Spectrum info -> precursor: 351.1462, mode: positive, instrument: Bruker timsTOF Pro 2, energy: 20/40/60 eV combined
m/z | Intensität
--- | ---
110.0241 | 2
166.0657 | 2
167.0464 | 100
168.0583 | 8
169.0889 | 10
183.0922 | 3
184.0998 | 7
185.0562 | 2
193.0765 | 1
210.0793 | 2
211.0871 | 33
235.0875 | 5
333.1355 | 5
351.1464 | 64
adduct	[M+H]+
neutral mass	350.1379
precursor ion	C19H19N4O3+
formula	C19H18N4O3
groups	amide; benzene ring; pyridine; pyrimidine
smiles	Cn1cc(C(=O)Nc2ccc(Cc3ccncc3)cc2)c(=O)n(C)c1=O
